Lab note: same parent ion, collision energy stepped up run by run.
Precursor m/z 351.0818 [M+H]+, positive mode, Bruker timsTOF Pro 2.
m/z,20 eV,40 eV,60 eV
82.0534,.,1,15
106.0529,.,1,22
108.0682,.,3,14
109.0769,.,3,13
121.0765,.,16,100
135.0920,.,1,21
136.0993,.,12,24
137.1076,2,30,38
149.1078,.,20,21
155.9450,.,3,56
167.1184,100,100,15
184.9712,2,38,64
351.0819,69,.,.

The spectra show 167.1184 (C9H15N2O+) as the strongest signal at low energy, with 121.0765 (C7H9N2+) taking its place at high energy.
fragments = 184.9712 C6H6BrN2+; 167.1184 C9H15N2O+; 155.9450 C5H3BrN+; 149.1078 C9H13N2+; 137.1076 C8H13N2+; 136.0993 C8H12N2+; 135.0920 C8H11N2+; 121.0765 C7H9N2+
formula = C15H19BrN4O
smiles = N(CC1CCOC1c1nccn1CC)c1cncc(Br)c1
